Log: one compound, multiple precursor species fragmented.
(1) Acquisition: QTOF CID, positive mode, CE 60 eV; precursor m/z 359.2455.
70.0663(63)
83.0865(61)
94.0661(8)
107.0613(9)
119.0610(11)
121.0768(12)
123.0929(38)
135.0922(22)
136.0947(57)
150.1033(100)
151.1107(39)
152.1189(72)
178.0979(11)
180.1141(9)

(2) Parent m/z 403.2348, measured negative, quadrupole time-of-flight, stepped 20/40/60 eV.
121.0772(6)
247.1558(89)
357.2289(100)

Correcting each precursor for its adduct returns 358.2382 from 359.2455 as [M+H]+, 358.2366 from 403.2348 as [M+HCOO]-.
Proposed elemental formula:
C20H30N4O2
What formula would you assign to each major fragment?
from the [M+H]+ precursor, 152.1189 C8H14N3+; 150.1033 C8H12N3+; 123.0929 C7H11N2+; 83.0865 C6H11+; 70.0663 C4H8N+
Structure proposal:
N(C)(C)c1cc(CNC(=O)C2CCCN2C(=O)C2CCCCC2)ccn1
